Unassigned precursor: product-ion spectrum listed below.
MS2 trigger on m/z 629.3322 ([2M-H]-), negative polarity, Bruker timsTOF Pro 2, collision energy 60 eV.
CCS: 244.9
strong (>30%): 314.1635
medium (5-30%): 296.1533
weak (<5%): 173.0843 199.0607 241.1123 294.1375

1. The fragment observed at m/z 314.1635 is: C16H20N5O2-
2. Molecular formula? C16H21N5O2
3. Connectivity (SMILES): CN1CC(O)C(CC(=O)NCc2cccc(-c3nnc[nH]3)c2)C1
4. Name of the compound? rac-2-[(3R,4S)-4-hydroxy-1-methylpyrrolidin-3-yl]-N-{[3-(4H-1,2,4-triazol-3-yl)phenyl]methyl}acetamide
